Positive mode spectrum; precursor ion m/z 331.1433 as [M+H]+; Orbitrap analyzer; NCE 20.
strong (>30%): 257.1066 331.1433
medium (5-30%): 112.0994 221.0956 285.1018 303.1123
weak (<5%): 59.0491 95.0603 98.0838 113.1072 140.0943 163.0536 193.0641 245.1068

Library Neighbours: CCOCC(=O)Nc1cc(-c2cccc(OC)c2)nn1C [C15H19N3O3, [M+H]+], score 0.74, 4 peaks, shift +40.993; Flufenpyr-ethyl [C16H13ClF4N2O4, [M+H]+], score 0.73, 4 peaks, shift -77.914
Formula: C13H22N4O4S
Fragments: 303.1123 C11H19N4O4S+; 285.1018 C11H17N4O3S+; 257.1066 C10H17N4O2S+; 221.0956 C8H17N2O3S+; 112.0994 C6H12N2+
Neutral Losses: C2H4 (ethylene) to 303.1123, C2H6O (ethanol) to 285.1018
Groups: amide; sulfonamide; pyrazole
Smiles: CCOCC(=O)N1CCCN(S(=O)(=O)c2cnn(C)c2)CC1
